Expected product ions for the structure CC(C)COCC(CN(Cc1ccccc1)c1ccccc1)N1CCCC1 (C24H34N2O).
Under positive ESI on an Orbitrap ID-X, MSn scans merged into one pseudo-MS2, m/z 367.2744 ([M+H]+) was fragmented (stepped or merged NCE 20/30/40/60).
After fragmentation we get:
strong (>30%): 84.0805 [C5H10N+] 184.1694 [C11H22NO+]
medium (5-30%): 42.0338 [C2H4N+] 55.0541 [C4H7+] 65.0384 [C5H5+] 91.0540 [C7H7+] 367.2739 [C24H35N2O+]
weak (<5%): 196.1118 [C14H14N+]
